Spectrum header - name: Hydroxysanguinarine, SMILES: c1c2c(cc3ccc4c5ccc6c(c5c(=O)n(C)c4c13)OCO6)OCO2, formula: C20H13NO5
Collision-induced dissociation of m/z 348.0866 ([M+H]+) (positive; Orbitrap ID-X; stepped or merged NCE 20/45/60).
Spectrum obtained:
[247.0633 0.04]|[262.0862 0.03] C17H12NO2+|[275.0592 0.03]|[277.0740 0.04] C17H11NO3+|[290.0811 0.03] C18H12NO3+|[305.0684 0.37] C18H11NO4+|[320.0911 0.08] C19H14NO4+|[333.0633 0.35] C19H11NO5+|[348.0865 1.00] C20H14NO5+
